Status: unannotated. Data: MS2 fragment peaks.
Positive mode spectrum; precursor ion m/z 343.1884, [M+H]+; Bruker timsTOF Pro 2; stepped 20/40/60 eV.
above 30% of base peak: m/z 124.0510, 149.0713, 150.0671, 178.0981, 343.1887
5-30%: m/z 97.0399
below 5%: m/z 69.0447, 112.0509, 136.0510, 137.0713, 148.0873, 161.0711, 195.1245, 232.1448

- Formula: C17H22N6O2
- Groups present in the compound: amide, aniline nitrogen, piperidine, pyrazole
- Annotated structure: O=C(NC1CCCN(c2ncc[nH]c2=O)C1)c1[nH]nc2c1CCCC2
- What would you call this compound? N-[1-(3-oxo-3,4-dihydropyrazin-2-yl)piperidin-3-yl]-4,5,6,7-tetrahydro-2H-indazole-3-carboxamide
